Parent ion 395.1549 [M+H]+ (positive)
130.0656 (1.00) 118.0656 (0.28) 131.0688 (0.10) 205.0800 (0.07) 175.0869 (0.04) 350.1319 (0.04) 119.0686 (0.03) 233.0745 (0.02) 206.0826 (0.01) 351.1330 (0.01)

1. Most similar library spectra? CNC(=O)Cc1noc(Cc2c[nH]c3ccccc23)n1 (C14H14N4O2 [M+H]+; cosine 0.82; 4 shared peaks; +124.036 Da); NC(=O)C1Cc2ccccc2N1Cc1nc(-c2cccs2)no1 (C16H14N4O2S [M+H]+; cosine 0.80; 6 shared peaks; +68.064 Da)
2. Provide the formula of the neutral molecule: C21H22N4O2S
3. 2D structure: N#Cc1c(NC(=O)CN2c3ccccc3CC2C(N)=O)sc2c1CCCCC2
4. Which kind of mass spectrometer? Bruker timsTOF Pro 2
5. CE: 40 eV
6. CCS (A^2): 196.5
